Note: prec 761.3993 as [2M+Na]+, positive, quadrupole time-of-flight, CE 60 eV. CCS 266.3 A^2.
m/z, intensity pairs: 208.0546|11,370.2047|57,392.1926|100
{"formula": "C21H27N3O3"}
